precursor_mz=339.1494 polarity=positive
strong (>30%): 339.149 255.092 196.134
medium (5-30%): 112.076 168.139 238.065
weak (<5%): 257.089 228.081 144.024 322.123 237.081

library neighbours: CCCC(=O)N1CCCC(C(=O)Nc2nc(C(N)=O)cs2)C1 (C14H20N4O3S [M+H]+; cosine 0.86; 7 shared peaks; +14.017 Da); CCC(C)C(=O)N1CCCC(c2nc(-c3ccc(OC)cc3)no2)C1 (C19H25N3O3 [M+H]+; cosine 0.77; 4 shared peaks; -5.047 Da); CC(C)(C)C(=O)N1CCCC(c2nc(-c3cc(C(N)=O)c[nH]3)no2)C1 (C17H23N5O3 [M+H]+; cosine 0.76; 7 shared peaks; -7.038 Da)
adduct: [M+H]+
formula: C15H22N4O3S
groups: amide, piperidine, thiazole
name: N-(5-carbamoyl-1,3-thiazol-2-yl)-1-(2,2-dimethylpropanoyl)piperidine-3-carboxamide
smiles: CC(C)(C)C(=O)N1CCCC(C(=O)Nc2ncc(C(N)=O)s2)C1
instrument: Bruker timsTOF Pro 2
collision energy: 20 eV
ccs: 178.2
